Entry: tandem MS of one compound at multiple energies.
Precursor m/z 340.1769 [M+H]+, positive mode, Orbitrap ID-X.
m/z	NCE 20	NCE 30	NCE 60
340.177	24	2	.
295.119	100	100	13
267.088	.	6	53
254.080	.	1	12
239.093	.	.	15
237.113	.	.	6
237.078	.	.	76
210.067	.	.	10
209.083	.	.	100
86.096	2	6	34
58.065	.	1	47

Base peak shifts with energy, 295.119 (C16H15N4O2+) first, then 209.083 (C12H9N4+) at the top of the ramp.
1. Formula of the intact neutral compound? C18H21N5O2
2. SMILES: CN(C)CCCNc1ccn2ncc(-c3ccc4c(c3)OCO4)c2n1
3. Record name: RET-IN-3
